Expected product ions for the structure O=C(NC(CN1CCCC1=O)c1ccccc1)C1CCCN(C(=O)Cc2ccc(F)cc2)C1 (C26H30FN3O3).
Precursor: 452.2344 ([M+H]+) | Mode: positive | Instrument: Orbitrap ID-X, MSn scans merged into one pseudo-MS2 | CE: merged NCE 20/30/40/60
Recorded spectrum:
mass: 41.0386 69.0334 84.0806 91.0541 103.0541 105.0698 109.0447 112.0755 115.0541 119.0729 120.0807 132.0807 159.0804 160.1120 170.0964 187.1231 188.1070 248.1081 316.2019 452.2336
I: 112 334 100 70 54 48 54 130 27 32 90 30 35 48 93 165 1000 39 94 61
